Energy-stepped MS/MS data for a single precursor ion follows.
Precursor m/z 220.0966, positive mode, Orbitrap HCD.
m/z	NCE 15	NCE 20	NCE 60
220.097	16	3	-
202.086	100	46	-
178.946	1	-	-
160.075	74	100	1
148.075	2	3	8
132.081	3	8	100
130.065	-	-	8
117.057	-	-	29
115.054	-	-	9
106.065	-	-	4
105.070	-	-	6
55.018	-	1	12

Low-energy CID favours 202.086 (C12H12NO2+), whereas high-energy CID favours 132.081 (C9H10N+).
Question: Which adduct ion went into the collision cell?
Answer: [M+H]+
Question: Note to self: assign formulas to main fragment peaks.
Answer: 202.086 C12H12NO2+; 160.075 C10H10NO+; 132.081 C9H10N+; 117.057 C8H7N+; 55.018 C3H3O+
Question: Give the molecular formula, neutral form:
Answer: C12H13NO3
Question: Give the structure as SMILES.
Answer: O=C(O)CCN1C(=O)CCc2ccccc21
